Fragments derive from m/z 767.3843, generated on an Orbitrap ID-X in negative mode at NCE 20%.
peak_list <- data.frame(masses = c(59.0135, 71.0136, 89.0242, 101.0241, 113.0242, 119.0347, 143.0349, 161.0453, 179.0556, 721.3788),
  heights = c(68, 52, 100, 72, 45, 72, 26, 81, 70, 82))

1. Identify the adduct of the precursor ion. [M+HCOO]-
2. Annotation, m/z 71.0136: C3H3O2-
3. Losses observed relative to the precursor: CH2O2 (formic acid from the adduct) to 721.3788
4. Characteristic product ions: 113.0242 = hexuronic-acid or hexose ring fragment, 59.0135 = acetate or sugar cross-ring ion
5. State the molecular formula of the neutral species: C38H58O13
6. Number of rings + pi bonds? 10
7. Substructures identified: ester, lactone, alcohol, glycoside
8. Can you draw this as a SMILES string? O1C(=O)C23CCC1(COC1OC(CO)C(O)C(O)C1O)C(C)(O)C2C1=CCC2C4(C)CC(O)C(OC(C)=O)C(C)(C)C4CCC2(C)C1(C)CC3O
